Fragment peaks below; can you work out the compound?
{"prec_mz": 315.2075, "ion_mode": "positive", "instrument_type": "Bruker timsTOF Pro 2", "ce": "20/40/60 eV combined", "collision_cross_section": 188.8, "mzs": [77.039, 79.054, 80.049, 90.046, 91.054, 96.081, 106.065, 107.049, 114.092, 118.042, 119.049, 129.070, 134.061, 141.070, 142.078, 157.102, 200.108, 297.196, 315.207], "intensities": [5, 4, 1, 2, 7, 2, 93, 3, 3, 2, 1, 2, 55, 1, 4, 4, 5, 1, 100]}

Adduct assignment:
[M+H]+
Product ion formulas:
134.061 C8H8NO+; 106.065 C7H8N+; 91.054 C7H7+
Do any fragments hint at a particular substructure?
91.054 = benzyl/tropylium; 77.039 = phenyl
State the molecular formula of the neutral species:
C19H26N2O2
Molecular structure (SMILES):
O=C(NC1CC=CC1)c1ccc(CN2CCC(CO)CC2)cc1
